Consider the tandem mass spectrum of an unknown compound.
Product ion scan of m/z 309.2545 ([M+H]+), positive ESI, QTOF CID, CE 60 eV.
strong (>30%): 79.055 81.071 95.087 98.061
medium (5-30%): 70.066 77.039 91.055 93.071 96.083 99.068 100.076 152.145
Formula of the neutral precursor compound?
C18H32N2O2
Structure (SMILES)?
O=C(NCCC1CCCOC1)N1CCCC1CC1CCCC1
